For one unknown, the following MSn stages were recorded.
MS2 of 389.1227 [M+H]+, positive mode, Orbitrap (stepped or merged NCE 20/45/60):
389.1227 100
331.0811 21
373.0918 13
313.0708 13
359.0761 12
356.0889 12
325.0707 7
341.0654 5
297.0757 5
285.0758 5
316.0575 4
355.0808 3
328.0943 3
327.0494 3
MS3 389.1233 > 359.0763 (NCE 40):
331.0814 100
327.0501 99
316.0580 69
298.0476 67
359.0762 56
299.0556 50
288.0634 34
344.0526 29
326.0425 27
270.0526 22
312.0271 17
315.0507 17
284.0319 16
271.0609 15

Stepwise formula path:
C20H21O8+ -(C2H6)-> C18H15O8+
- Top-ranked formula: C20H20O8
- Proposed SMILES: COc1ccc(-c2oc3cc(OC)c(OC)c(O)c3c(=O)c2OC)cc1OC
- Which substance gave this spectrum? Artemetin
